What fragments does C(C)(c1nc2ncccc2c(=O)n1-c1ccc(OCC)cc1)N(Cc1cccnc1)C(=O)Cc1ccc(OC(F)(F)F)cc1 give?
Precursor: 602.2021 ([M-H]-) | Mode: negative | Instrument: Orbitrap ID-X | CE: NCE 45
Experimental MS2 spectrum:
# Major (over 30%)
450.0930, 107.0372, 84.9902 [CF3O-], 92.0501 [C6H6N-], 292.1078, 358.0426, 465.1168, 171.0116
# Moderate (5 to 30%)
263.0685, 451.1017, 481.1112, 227.0691, 347.0877, 172.0149, 279.0882, 222.0658, 305.1034 [C17H13N4O2-], 187.0620
